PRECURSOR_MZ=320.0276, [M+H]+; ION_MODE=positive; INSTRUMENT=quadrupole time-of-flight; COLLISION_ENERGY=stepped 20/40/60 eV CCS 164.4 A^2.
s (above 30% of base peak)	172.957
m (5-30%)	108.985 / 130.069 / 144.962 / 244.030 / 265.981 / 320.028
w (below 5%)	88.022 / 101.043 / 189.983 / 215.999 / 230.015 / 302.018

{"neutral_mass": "319.0201", "fragments": "244.030 C11H12Cl2NO+; 144.962 C6H3Cl2+; 130.069 C6H12NS+", "formula": "C13H15Cl2NO2S", "groups": "amide; benzene ring; aryl chloride", "smiles": "CC1CCN(C(=O)c2ccc(Cl)cc2Cl)CCS1=O"}
